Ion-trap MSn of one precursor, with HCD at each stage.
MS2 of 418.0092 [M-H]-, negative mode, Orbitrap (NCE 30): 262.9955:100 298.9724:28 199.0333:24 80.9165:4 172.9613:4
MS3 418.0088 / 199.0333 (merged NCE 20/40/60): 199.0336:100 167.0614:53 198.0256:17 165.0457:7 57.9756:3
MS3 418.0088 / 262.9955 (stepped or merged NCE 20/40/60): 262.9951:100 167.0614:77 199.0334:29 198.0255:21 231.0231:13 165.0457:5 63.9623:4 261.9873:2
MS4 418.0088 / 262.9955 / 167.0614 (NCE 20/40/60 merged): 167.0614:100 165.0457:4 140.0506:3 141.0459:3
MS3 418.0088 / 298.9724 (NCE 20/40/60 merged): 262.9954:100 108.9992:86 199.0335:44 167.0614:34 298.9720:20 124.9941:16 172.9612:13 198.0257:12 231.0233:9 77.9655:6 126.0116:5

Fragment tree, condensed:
C18H13ClN3O3S2-, minus C7H6ClNO gives C11H7N2O2S2-
C18H13ClN3O3S2-, minus C7H5NO gives C11H8ClN2O2S2-
1. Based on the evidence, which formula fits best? C18H14ClN3O3S2
2. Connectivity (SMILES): O=C(Nc1ccccc1)NS(=O)(=O)c1cnccc1Sc1ccccc1Cl
